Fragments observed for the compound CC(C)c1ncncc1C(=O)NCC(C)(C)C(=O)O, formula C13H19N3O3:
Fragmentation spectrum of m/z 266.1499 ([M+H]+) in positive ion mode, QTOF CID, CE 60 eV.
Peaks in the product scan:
**S over 30%** 121.077 [C7H9N2+] 107.061 [C6H7N2+] 94.066 [C6H8N+] 77.039 67.055 [C5H7+]
**M 5 to 30%** 149.071 [C8H9N2O+] 131.061 [C8H7N2+] 122.061 106.053 [C6H6N2+] 104.050 [C7H6N+] 93.058 [C6H7N+] 80.050 [C5H6N+]
CCS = 166.1
